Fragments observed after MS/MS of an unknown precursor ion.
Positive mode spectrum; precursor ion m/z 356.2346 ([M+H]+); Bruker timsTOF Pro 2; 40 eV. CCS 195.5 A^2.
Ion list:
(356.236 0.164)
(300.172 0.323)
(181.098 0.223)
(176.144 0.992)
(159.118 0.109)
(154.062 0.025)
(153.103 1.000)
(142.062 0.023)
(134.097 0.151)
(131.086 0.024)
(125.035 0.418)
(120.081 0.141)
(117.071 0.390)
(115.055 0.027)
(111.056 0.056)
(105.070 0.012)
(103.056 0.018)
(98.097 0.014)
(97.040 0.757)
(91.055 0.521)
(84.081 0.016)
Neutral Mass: 355.2260
Precursor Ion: C21H30N3O2+
Fragments: 300.172 C17H22N3O2+; 181.098 C9H13N2O2+; 176.144 C12H18N+; 153.103 C8H13N2O+; 125.035 C5H5N2O2+; 117.071 C9H9+; 97.040 C4H5N2O+; 91.055 C7H7+
Neutral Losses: C4H8 (butene) to 300.172
Formula: C21H29N3O2
Rdbe: 9
Groups: amide; benzene ring; pyrazole
Smiles: C(=O)(Cc1cc(=O)n(CC(C)C)[nH]1)N1CC(c2ccccc2)(C(C)C)C1
